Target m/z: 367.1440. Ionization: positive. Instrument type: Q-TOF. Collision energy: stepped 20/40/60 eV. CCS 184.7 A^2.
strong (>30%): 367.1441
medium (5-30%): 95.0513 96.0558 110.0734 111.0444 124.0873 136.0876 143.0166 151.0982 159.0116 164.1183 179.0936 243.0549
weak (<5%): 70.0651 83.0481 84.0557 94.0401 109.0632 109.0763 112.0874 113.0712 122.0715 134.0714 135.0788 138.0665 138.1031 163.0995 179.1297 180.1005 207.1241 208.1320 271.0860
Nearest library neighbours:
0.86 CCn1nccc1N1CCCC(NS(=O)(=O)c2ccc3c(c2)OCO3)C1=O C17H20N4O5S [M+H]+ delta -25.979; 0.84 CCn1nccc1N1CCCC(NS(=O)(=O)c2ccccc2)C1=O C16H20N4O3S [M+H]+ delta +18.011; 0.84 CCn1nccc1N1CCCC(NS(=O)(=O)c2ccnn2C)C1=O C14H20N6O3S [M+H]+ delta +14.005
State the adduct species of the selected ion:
[M+H]+
What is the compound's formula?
C16H22N4O4S
PRECURSOR_FORMULA:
C16H23N4O4S+
Which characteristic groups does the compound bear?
lactam, sulfonamide, furan, pyrazole
Structure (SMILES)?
CCn1nccc1N1CCCC(NS(=O)(=O)c2cc(C)oc2C)C1=O
Compound:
N-[1-(1-ethyl-1H-pyrazol-5-yl)-2-oxopiperidin-3-yl]-2,5-dimethylfuran-3-sulfonamide
